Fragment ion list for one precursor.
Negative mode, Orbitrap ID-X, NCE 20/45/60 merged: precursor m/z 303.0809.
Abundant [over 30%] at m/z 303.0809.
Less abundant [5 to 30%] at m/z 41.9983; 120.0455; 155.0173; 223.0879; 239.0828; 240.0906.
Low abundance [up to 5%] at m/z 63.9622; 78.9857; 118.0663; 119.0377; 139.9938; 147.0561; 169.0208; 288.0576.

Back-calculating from [M-H]-, 303.0809 + 1.0073 yields a neutral mass of 304.0882 Da.
Mass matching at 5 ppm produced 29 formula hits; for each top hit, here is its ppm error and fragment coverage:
C15H16N2O3S 0.0 ppm, 96%
C7H18ClFN6O2S -0.9 ppm, 74%
C10H11F3N6O2 -4.5 ppm, 72%
The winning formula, C15H16N2O3S, shows a 0.0 ppm deviation and RDBE 9.
Formulas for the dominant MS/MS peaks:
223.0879 C14H11N2O-, loss of CH4O2S
155.0173 C7H7O2S-, loss of C8H8N2O
147.0561 C8H7N2O-, loss of C7H8O2S
120.0455 C7H6NO-, loss of C8H9NO2S
78.9857 CH3O2S-, loss of C14H12N2O
41.9983 CNO-, loss of C14H15NO2S; cyanate
Our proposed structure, CS(=O)(=O)c1ccc(NCc2ccc(C(N)=O)cc2)cc1, matches the formula C15H16N2O3S.
